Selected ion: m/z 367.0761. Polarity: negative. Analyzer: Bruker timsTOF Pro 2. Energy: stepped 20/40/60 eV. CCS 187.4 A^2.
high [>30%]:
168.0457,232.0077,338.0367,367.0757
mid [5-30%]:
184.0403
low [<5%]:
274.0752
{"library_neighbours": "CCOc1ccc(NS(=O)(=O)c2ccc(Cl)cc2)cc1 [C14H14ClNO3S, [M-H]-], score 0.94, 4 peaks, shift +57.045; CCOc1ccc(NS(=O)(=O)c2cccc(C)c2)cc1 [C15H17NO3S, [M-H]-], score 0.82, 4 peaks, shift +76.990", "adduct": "[M-H]-", "formula": "C19H16N2O4S", "fragments": "338.0367 C17H10N2O4S-; 232.0077 C11H6NO3S-; 168.0457 C11H6NO-", "smiles": "CCOc1ccc(NS(=O)(=O)c2ccc3c4c(cccc24)C(=O)N3)cc1"}
